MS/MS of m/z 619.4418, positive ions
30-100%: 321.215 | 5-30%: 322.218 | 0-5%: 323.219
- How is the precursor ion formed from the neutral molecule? [2M+Na]+
- Neutral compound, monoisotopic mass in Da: 298.2256
- Molecular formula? C16H30N2O3
- Instrument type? Bruker timsTOF Pro 2
- CE: 20 eV
- CCS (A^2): 249.8
